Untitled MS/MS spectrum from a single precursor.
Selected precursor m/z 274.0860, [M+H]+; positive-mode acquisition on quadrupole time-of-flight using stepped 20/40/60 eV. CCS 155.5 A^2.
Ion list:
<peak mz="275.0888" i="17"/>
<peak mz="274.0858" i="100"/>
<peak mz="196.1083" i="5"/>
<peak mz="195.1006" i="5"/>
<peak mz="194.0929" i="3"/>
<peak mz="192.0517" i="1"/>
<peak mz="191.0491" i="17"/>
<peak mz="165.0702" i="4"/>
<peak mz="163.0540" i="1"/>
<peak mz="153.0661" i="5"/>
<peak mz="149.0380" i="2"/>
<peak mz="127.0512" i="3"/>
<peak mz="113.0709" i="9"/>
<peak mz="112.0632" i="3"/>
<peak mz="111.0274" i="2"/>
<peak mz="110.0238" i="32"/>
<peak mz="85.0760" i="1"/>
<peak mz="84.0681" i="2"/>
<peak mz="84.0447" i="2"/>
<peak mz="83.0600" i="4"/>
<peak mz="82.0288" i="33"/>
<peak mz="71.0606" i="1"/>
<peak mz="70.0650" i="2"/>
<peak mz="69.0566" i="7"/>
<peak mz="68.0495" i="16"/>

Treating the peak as [M+H]+ leaves a neutral of 274.0860 - 1.0073 = 273.0787 Da.
With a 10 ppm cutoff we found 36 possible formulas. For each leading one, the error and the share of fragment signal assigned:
C8H9F2N7O2 +0.5 ppm, 75%
C18H11NO2 -0.9 ppm, 60%
C9H13FN5O2P -1.3 ppm, 81%
C10H15N3O4S +1.5 ppm, 80%
C10H12FN3O5 +9.6 ppm, 70%
Tied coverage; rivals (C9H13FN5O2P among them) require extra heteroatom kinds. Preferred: C10H15N3O4S, +1.5 ppm, RDBE 5.
Peak-by-peak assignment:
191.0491 C6H11N2O3S+, loss of C4H5NO
113.0709 C5H9N2O+, loss of C5H7NO3S
110.0238 C5H4NO2+, loss of C5H12N2O2S
82.0288 C4H4NO+, loss of C6H12N2O3S
68.0495 C4H6N+, loss of C6H10N2O4S
Cleaved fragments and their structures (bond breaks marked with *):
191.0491 *C(=O)N1CCN(S(C)(=O)=O)CC1
113.0709 *C(=O)N1CCN(*)CC1
110.0238 *C(=O)c1cc(C)no1
82.0288 *c1cc(C)no1
Pretty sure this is Cc1cc(C(=O)N2CCN(S(C)(=O)=O)CC2)on1 - formula checks out as C10H15N3O4S.
